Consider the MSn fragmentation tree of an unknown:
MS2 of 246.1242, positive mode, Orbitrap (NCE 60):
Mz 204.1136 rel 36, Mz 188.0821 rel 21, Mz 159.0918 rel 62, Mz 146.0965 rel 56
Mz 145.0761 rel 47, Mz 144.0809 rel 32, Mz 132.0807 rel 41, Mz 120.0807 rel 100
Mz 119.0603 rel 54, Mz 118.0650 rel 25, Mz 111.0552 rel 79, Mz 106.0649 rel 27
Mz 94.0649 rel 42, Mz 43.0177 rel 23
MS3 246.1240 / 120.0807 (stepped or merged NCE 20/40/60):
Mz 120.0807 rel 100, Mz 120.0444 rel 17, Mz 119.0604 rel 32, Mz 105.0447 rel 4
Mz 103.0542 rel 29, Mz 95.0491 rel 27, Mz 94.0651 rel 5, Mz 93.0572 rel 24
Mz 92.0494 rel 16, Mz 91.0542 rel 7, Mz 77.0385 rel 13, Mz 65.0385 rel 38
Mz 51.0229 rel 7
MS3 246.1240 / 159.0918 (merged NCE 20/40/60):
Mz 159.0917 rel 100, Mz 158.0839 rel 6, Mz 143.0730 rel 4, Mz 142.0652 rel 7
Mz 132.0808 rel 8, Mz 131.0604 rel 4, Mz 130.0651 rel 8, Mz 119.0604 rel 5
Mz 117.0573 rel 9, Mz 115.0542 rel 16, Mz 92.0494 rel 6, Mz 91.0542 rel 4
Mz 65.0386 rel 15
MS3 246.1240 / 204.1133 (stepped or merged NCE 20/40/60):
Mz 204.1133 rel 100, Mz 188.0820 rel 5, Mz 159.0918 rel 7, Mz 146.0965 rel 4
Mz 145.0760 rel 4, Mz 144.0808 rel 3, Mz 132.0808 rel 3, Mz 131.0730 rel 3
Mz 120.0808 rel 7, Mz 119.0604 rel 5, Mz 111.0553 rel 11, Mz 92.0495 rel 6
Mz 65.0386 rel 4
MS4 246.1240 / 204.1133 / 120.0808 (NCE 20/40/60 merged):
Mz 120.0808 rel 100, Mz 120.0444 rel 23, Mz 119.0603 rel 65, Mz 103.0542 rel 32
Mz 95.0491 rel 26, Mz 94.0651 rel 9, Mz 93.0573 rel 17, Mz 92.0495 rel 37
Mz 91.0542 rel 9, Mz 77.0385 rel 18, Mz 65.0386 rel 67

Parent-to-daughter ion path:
C13H16N3O2+, minus C3H5NO2 gives C10H11N2+
C13H16N3O2+, minus C2H2O gives C11H14N3O+
adduct: [M+H]+
formula: C13H15N3O2
smiles: CC(=O)Nc1ccc(C2=NNC(=O)CC2C)cc1
